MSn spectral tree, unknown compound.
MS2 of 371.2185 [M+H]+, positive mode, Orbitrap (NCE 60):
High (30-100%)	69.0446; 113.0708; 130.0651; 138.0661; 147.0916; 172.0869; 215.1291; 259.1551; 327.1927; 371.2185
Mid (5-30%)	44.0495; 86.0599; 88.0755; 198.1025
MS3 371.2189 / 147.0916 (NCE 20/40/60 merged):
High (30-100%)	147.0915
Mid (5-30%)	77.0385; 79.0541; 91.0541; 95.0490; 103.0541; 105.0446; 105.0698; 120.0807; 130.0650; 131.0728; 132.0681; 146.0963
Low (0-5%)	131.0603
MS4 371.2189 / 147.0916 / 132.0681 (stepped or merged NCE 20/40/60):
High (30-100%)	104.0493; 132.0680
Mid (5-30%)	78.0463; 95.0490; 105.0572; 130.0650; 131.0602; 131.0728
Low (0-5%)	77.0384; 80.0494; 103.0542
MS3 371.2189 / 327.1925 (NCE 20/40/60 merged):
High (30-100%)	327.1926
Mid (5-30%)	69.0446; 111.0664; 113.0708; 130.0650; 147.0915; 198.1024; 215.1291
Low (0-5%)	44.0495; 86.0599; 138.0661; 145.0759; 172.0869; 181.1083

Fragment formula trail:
C19H27N6O2+, minus C2H4O gives C17H23N6O+
1. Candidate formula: C19H26N6O2
2. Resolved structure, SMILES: C1CN(c2nc(Nc3cc(C)ccc3C)nc(N3CCOCC3)n2)CCO1
